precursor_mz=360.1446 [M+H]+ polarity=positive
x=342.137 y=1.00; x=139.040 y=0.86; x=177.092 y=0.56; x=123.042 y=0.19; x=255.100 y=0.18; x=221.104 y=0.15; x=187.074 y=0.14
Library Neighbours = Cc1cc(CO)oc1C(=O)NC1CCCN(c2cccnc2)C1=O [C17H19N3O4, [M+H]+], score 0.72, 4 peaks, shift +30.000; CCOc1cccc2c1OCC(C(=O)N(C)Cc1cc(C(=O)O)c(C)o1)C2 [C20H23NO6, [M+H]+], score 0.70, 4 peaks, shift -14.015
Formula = C19H21NO6
Fragments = 342.137 C19H20NO5+; 177.092 C11H13O2+; 139.040 C7H7O3+
Rdbe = 10
Smiles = CCOc1cccc2c1OCC(C(=O)NCc1cc(C(=O)O)c(C)o1)C2
Instrument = Bruker timsTOF Pro 2
Collision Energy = 20 eV
Ccs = 177.6
